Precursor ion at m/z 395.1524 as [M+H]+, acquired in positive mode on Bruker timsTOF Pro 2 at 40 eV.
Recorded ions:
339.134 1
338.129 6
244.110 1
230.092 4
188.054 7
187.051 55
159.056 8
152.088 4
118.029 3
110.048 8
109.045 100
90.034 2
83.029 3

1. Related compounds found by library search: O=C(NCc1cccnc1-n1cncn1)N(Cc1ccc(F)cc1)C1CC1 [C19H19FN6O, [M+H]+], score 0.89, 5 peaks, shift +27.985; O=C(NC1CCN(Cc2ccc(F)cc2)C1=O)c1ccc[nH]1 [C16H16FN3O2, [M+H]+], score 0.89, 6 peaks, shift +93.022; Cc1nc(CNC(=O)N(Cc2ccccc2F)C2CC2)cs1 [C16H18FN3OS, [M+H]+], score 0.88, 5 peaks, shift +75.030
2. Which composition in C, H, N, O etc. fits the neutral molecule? C21H19FN4O3
3. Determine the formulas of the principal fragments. 338.129 C19H17FN3O2+, 187.051 C10H7N2O2+, 159.056 C9H7N2O+, 152.088 C9H11FN+, 109.045 C7H6F+
4. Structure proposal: Cc1nnc(-c2cccc(C(=O)N3CCN(Cc4cccc(F)c4)C(=O)C3)c2)o1
